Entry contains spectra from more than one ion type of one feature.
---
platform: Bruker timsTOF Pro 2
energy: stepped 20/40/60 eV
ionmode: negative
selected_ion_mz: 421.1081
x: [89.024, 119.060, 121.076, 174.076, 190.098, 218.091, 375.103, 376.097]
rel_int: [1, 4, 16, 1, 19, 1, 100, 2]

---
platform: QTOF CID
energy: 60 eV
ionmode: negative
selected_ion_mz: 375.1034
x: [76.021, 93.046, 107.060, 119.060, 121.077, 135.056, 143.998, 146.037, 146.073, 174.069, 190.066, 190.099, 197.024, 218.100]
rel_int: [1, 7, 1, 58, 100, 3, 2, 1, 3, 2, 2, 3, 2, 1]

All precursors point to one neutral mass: 376.1099 from 421.1081 as [M+HCOO]-; 376.1107 from 375.1034 as [M-H]-.
Formula	C18H18ClFN4O2
Fragments	from the [M-H]- precursor, 190.099 C10H12N3O-, 135.056 C7H7N2O-, 121.077 C7H9N2-, 119.060 C7H7N2-, 93.046 C5H5N2-
Smiles	N(C(=O)c1cnn2c1CCCC2)C1CCN(c2ccc(F)c(Cl)c2)C1=O
